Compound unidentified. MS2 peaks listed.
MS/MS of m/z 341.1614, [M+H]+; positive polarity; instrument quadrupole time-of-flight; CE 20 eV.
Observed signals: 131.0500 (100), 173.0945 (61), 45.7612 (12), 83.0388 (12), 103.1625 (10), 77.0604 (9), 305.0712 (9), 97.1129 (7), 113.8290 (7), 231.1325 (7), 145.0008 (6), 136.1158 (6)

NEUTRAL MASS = 340.1535
PRECURSOR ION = C18H21N4O3+
FRAGMENTS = 131.0500 C9H7O+
FORMULA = C18H20N4O3
RDBE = 11
GROUPS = amide, tertiary amine, benzene ring, piperazine, furan
NAME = 1-methyl-2-(3-methyl-1,2,4-oxadiazol-5-yl)-4-(3-methyl-1-benzofuran-2-carbonyl)piperazine
SMILES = Cc1noc(C2CN(C(=O)c3oc4ccccc4c3C)CCN2C)n1
